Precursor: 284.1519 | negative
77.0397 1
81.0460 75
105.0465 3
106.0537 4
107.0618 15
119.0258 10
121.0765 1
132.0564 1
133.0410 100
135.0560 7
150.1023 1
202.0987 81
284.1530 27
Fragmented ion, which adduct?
[M-H]-
What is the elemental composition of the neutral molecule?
C15H19N5O
Contained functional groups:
amide, pyrrolidine, pyrazole
Predicted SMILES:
Cc1cnn(C2CCN(C(=O)c3c[nH]nc3C3CC3)C2)c1
Substance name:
1-[1-(3-cyclopropyl-1H-pyrazole-4-carbonyl)pyrrolidin-3-yl]-4-methyl-1H-pyrazole
MS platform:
Bruker timsTOF Pro 2
Which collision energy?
40 eV
Collision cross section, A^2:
172.7
